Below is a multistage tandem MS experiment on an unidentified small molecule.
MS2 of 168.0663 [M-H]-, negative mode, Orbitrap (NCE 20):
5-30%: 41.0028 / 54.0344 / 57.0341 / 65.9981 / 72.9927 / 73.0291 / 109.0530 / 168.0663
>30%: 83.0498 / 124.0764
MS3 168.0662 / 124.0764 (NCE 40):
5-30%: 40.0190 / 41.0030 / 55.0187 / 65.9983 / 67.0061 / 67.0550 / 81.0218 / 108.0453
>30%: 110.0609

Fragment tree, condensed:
C8H10NO3-, minus CO2 gives C7H10NO-
Which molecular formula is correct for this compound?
C8H11NO3
Translate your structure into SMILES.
Cc1noc(C(C)C)c1C(=O)O
What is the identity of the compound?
5-isopropyl-3-methylisoxazole-4-carboxylic acid
